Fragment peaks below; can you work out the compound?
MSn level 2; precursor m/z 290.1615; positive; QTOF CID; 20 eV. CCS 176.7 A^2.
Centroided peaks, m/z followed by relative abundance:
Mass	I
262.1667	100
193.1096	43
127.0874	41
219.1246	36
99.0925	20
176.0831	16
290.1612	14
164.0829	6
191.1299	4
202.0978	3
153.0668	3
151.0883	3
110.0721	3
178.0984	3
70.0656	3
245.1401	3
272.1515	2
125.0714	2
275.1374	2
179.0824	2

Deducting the [M+H]+ adduct from the precursor gives 290.1615 - 1.0073 = 289.1542 Da.
Candidates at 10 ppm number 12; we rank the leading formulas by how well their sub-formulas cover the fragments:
C14H19N5O2 +1.2 ppm, 99%
C12H24N3O3P -4.5 ppm, 97%
C11H20FN5O3 -2.7 ppm, 85%
C14H27NOS2 +2.8 ppm, 65%
C14H19N5O2 explains the most fragment signal, so it is taken as the formula (+1.2 ppm, 8 rings plus double bonds).
Assign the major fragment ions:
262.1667 C13H20N5O+, loss of carbon monoxide (CO)
219.1246 C11H15N4O+, loss of C3H5NO
202.0978 C11H12N3O+, loss of C3H8N2O
193.1096 C9H13N4O+, loss of C5H7NO
191.1299 C10H15N4+, loss of C4H5NO2
176.0831 C9H10N3O+, loss of C5H10N2O
164.0829 C8H10N3O+, loss of C6H10N2O
127.0874 C6H11N2O+, loss of C8H9N3O
99.0925 C5H11N2+, loss of C9H9N3O2
Compound: Cc1c(-c2cc(CN3CCNC(=O)C3C)on2)cnn1C; Formula: C14H19N5O2
